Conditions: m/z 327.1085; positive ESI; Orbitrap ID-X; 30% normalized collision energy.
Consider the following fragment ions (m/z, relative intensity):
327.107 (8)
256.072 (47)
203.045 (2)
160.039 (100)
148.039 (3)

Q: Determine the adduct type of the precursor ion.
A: [M+H]+
Q: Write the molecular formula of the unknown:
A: C16H14N4O4
Q: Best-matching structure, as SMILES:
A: CC(=O)N1CC(c2nc(CN3C(=O)c4ccccc4C3=O)no2)C1
